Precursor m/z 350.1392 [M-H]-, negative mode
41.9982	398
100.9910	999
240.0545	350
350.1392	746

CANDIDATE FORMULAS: C16H22ClN5O2 (+0.8 ppm), C15H30NO2PS2 (+2.6 ppm), C14H26FN3O2S2 (+4.1 ppm); 31 CHNOPSFCl formulas within 5 ppm
FORMULA: C16H22ClN5O2
SMILES: Cc1cc(CC(=O)NC2CC(Cn3cc(Cl)cn3)CC2O)n(C)n1
INSTRUMENT: Orbitrap ID-X
COLLISION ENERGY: NCE 20%
